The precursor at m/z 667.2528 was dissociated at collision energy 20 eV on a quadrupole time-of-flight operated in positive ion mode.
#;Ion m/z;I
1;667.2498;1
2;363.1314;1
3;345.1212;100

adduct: [2M+Na]+
formula: C19H18N2O3
fragments: 345.1212 C19H18N2NaO3+
